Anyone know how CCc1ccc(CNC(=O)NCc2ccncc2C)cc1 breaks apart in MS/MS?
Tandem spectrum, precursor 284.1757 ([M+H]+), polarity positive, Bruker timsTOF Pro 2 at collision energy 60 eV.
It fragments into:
mz[77.0396]=8 C6H5+;mz[79.0551]=5 C6H7+;mz[91.0549]=13 C7H7+;mz[92.0507]=7 C6H6N+;mz[93.0579]=10 C6H7N+;mz[94.0657]=32 C6H8N+;mz[104.0627]=6 C8H8+;mz[106.0658]=30 C7H8N+;mz[107.0736]=100 C7H9N+;mz[119.0613]=7 C7H7N2+;mz[121.0768]=30 C7H9N2+;mz[149.0716]=26 C8H9N2O+
CCS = 174.9
